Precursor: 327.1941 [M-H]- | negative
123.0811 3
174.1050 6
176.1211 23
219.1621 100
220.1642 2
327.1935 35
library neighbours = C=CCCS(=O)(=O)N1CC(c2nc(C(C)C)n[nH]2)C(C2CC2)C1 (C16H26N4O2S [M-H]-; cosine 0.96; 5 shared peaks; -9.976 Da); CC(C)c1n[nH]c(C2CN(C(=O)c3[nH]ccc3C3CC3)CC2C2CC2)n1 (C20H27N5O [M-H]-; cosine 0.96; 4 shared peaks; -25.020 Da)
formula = C17H24N6O
fragments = 219.1621 C12H19N4-; 176.1211 C10H14N3-; 174.1050 C10H12N3-
rdbe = 9
groups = amide; pyrrolidine; pyrazole
smiles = CC(C)c1n[nH]c(C2CN(C(=O)Cn3cccn3)CC2C2CC2)n1
instrument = Bruker timsTOF Pro 2
collision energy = stepped 20/40/60 eV
ccs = 194.7
